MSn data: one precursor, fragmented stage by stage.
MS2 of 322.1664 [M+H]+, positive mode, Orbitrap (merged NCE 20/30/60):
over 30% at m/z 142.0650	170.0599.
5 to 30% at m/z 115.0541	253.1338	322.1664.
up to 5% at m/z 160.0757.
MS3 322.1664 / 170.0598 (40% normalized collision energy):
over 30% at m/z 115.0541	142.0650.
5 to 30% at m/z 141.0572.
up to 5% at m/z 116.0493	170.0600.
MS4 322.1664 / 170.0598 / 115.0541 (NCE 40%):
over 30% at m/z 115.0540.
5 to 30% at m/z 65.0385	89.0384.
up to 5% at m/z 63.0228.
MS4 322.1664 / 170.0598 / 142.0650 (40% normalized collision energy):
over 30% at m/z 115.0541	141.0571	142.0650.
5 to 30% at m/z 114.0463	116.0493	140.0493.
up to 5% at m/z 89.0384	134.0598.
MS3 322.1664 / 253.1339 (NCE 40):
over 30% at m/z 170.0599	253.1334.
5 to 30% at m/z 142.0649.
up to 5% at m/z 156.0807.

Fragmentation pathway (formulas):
C18H20N5O+, minus C7H12N4 gives C11H8NO+, minus C2HNO gives C9H7+
C18H20N5O+, minus C7H12N4 gives C11H8NO+, minus CO gives C10H8N+
C18H20N5O+, minus C2H3N3 gives C16H17N2O+
- Formula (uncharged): C18H19N5O
- What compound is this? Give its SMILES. O=C(c1ccc(-n2cccc2)cc1)N1CCCC1Cn1nccn1
